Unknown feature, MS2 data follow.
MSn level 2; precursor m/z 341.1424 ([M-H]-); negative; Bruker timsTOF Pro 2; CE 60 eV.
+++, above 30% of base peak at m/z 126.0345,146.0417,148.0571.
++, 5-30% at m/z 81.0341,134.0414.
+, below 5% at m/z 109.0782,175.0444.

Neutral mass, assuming [M-H]-: 341.1424 + 1.0073 = 342.1497 Da.
Formula: C18H19FN4O2, +1.4 ppm, RDBE 11 (one of 56 candidates at 10 ppm).
Working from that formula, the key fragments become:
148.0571 C9H7FN-, loss of C9H11N3O2
146.0417 C9H5FN-, loss of C9H13N3O2
134.0414 C8H5FN-, loss of C10H13N3O2
126.0345 C9H4N-, loss of C9H14FN3O2
Proposed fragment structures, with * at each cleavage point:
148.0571 *Cc1c[nH]c2cc(F)ccc12
146.0417 *Cc1c[nH]c2cc(F)ccc12
134.0414 *c1c[nH]c2cc(F)ccc12
126.0345 *Cc1c[nH]c2cc(*)ccc12
So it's O=C(Cc1c[nH]c2cc(F)ccc12)Nc1cnn(CC2CCCO2)c1, which fits C18H19FN4O2.
